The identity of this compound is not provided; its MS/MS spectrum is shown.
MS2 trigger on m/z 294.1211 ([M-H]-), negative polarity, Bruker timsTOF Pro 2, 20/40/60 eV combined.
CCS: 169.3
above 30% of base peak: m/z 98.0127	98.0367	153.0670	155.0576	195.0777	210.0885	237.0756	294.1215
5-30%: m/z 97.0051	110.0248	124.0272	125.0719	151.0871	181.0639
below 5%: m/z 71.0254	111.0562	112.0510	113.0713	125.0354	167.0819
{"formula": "C12H17N5O4", "smiles": "N1(C(C)C)C(=O)CC(NC(=O)Cn2ncn(C)c2=O)C1=O"}
